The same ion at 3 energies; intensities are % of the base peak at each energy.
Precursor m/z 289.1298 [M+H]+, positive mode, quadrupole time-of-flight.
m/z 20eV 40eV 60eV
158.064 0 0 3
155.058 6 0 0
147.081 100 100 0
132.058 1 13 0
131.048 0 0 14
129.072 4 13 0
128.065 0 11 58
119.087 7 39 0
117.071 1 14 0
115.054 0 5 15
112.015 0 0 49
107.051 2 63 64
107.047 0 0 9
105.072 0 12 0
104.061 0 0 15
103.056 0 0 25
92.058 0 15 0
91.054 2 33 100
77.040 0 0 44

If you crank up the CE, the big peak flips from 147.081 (C10H11O+) to 91.054 (C7H7+).
Q: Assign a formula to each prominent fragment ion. 147.081 C10H11O+; 129.072 C10H9+; 128.065 C10H8+; 119.087 C9H11+; 117.071 C9H9+; 115.054 C9H7+; 112.015 C3H2N3O2+; 107.051 C7H7O+
Q: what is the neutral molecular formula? C14H16N4O3
Annotated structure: C=CCOc1ccc(CN(C)C(=O)c2nc(=O)[nH][nH]2)cc1
